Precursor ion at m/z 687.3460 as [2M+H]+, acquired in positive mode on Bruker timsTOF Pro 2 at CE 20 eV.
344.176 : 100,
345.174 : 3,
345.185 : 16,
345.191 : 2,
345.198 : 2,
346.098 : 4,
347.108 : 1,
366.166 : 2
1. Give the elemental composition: C19H22FN3O2
